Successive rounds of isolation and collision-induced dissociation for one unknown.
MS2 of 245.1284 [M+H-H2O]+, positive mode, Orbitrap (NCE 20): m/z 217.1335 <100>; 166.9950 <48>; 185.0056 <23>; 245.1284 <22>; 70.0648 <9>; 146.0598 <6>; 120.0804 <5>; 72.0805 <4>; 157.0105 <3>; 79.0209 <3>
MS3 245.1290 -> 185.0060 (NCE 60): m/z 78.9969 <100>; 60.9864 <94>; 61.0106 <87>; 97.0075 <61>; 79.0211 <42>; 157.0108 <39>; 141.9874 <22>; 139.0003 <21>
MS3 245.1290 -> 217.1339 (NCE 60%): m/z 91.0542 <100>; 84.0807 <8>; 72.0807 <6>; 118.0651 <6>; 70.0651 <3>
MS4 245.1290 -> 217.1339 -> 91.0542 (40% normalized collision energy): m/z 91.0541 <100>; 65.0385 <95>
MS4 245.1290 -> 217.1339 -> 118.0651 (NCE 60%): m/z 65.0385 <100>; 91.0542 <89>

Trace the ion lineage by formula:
C14H17N2O2+ -(CO)-> C13H17N2O+ -(C6H10N2O)-> C7H7+
C14H17N2O2+ -(CO)-> C13H17N2O+ -(C5H9NO)-> C8H8N+
Candidate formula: C14H18N2O3. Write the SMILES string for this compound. O=C(NCC(=O)N1CCCC1)C(O)c1ccccc1.
